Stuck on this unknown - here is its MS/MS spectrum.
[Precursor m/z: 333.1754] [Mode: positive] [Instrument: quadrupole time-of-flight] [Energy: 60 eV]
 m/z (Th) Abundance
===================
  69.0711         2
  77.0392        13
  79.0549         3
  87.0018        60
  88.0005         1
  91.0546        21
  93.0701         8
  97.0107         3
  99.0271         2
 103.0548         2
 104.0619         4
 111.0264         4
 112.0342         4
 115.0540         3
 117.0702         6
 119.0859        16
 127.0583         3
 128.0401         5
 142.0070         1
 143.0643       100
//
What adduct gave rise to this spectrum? [M+H]+. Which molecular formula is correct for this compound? C17H24N4OS. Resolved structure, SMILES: Cc1ccccc1CCNC(=O)NCc1nnc(C(C)(C)C)s1.
